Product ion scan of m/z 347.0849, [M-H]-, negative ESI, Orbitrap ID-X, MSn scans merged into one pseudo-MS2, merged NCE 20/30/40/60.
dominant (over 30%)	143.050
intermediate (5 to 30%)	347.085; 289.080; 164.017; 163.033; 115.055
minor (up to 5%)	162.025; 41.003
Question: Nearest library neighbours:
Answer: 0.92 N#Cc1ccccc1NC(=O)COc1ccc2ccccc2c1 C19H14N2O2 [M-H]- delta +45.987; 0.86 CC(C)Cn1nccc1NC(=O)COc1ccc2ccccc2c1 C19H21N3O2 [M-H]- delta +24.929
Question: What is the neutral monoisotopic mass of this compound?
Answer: 348.0932
Question: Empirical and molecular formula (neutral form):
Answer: C20H16N2O2S
Question: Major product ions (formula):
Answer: 289.080 C18H13N2S-, 163.033 C8H7N2S-, 143.050 C10H7O-, 115.055 C9H7-, 41.003 C2HO-
Question: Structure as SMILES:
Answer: c12cc(C)ccc1nc(NC(=O)COc1cccc3ccccc13)s2
